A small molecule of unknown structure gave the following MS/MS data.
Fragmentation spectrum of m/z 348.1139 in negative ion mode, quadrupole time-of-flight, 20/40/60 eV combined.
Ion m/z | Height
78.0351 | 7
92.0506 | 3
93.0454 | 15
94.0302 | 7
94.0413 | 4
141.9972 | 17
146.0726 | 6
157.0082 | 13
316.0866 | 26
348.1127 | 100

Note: [M-H]- assumed; M = 348.1139 + 1.0073 = 349.1212 Da.
Mass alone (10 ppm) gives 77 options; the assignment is C15H19N5O3S, error +0.9 ppm, RDBE 9.
Candidate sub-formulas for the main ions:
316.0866 C14H14N5O2S-, loss of methanol (CH4O)
157.0082 C5H5N2O2S-, loss of C10H13N3O
146.0726 C8H8N3-, loss of C7H10N2O3S
141.9972 C5H4NO2S-, loss of C10H14N4O
94.0413 C4H4N3-, loss of C11H14N2O3S
93.0454 C5H5N2-, loss of C10H13N3O3S
78.0351 C5H4N-, loss of C10H14N4O3S
Each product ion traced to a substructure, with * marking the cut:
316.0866 *C1CC(CNS(=O)(=O)c2ccncc2)N(c2ccncn2)C1
157.0082 *NS(=O)(=O)c1ccncc1
146.0726 *C1CC(*)N(c2ccncn2)C1
141.9972 *S(=O)(=O)c1ccncc1
Pretty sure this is c1cnccc1S(=O)(=O)NCC1CC(OC)CN1c1ccncn1 - formula checks out as C15H19N5O3S.
